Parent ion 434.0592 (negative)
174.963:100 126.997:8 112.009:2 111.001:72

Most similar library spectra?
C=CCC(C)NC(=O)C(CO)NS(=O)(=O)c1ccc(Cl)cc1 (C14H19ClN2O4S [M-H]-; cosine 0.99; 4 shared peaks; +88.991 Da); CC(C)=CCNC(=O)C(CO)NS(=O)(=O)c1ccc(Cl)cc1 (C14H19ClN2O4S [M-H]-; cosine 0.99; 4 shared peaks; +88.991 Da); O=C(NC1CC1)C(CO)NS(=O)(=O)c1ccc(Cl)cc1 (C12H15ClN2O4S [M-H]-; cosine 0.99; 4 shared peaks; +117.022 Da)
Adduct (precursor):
[M-H]-
Best-fit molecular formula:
C19H18ClN3O5S
Annotate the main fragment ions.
174.963 C6H4ClO2S-; 111.001 C6H4Cl-
Annotation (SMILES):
Cc1c(N(C)S(=O)(=O)c2ccc(Cl)c(C(=O)O)c2)c(=O)n(-c2ccccc2)n1C
Instrument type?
Bruker timsTOF Pro 2
Collision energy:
40 eV
Collision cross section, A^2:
192.6
